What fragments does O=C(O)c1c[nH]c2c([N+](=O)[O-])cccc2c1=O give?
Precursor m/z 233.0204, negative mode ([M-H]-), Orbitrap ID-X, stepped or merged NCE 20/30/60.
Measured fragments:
strong [over 30%]	131.0374 / 143.0376 / 159.0326 / 189.0304 / 233.0200
weak [up to 5%]	146.0247
